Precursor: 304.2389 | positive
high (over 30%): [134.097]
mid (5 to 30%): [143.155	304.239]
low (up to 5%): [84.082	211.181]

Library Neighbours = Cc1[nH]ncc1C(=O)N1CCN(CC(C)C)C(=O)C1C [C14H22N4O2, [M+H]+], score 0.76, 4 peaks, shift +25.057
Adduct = [M+H]+
Candidate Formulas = C18H29N3O (+1.9 ppm), C15H30FN3O2 (-1.9 ppm), C16H34NO2P (-3.6 ppm), C17H34ClNO (-4.2 ppm); 6 CHNOPSFCl formulas within 10 ppm
Formula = C18H29N3O
Fragments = 143.155 C8H19N2+, 134.097 C9H12N+, 84.082 C5H10N+
Diagnostic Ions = 84.082 = tetrahydropyridinium (piperidine type)
Smiles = CC(C)NC1CCCN(C(=O)C(C)(C)Nc2ccccc2)C1
Instrument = Bruker timsTOF Pro 2
Collision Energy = 20 eV
Ccs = 169.3
